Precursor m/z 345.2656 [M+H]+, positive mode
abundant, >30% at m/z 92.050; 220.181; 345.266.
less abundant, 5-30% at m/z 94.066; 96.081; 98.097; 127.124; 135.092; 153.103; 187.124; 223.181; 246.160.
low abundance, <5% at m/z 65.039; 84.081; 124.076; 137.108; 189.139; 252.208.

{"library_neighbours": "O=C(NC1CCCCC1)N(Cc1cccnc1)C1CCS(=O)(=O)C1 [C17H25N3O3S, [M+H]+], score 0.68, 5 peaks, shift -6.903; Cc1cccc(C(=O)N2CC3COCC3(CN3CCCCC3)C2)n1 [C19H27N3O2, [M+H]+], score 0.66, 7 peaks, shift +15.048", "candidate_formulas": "C20H32N4O (+2.1 ppm), C18H37N2O2P (-2.7 ppm), C13H29FN10 (+6.5 ppm), C20H37FOS (+9.9 ppm); 11 CHNOPSFCl formulas within 10 ppm", "formula": "C20H32N4O", "fragments": "220.181 C13H22N3+; 187.124 C12H15N2+; 98.097 C6H12N+; 94.066 C6H8N+; 92.050 C6H6N+", "diagnostic_ions": "84.081 = tetrahydropyridinium (piperidine type)", "smiles": "CN(Cc1cccnc1)CC1CCCN(C(=O)NCC2CCCC2)C1", "instrument": "Bruker timsTOF Pro 2", "collision_energy": "20/40/60 eV combined", "ccs": "187.0"}
